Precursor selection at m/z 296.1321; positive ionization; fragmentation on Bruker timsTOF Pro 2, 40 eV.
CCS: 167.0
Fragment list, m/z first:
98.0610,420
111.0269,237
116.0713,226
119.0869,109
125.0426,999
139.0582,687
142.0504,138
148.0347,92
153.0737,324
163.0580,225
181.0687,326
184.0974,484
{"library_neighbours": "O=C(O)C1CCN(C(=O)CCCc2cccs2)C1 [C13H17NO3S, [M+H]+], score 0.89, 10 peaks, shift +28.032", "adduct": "[M+H]+", "candidate_formulas": "C8H21N7OS2 (-0.3 ppm), C12H22FNO4S (-1.8 ppm), C15H21NO3S (+2.1 ppm), C12H20ClF2N3O (-5.0 ppm), C7H17F4N5O3 (-6.5 ppm); 20 CHNOPSFCl formulas within 10 ppm", "formula": "C15H21NO3S", "fragments": "184.0974 C9H14NO3+, 181.0687 C10H13OS+, 153.0737 C9H13S+, 139.0582 C8H11S+, 125.0426 C7H9S+, 116.0713 C5H10NO2+, 111.0269 C6H7S+, 98.0610 C5H8NO+", "smiles": "Cc1cc(CCCC(=O)N2CCC(C(=O)O)C2)c(C)s1"}
